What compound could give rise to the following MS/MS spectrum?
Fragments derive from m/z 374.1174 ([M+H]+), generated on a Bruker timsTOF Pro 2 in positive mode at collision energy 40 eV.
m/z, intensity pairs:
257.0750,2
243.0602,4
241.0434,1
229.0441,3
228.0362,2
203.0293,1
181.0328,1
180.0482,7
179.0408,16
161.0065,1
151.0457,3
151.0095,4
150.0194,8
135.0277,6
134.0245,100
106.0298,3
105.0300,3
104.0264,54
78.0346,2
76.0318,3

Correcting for [M+H]+, the parent compound comes out at 374.1174 - 1.0073 = 373.1101 Da.
Mass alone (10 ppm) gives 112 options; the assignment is C18H19N3O4S, error +1.3 ppm, RDBE 11.
Reading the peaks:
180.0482 C9H10NOS+, loss of C9H10N2O3
179.0408 C9H9NOS+, loss of C9H11N2O3
151.0095 C7H5NOS+, loss of C11H15N2O3
150.0194 C7H4NO3+, loss of C11H16N2OS
134.0245 C7H4NO2+, loss of C11H16N2O2S
Parts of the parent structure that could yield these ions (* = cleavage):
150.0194 *C(=O)c1ccccc1[N+](=O)[O-]
134.0245 *C(=O)c1ccccc1[N+](*)=O
Identified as N-ethyl-2-(2-nitrobenzamido)-4,5,6,7-tetrahydro-1-benzothiophene-3-carboxamide (C18H19N3O4S); SMILES: CCNC(=O)c1c(NC(=O)c2ccccc2[N+](=O)[O-])sc2c1CCCC2
